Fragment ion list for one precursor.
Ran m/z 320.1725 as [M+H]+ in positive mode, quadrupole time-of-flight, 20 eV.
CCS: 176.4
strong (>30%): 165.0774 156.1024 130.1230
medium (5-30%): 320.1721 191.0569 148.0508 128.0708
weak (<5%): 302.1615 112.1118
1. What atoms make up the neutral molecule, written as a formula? C15H21N5O3
2. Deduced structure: O=C(NCc1nc(-c2ccco2)n[nH]1)N1CCCCC1CCO
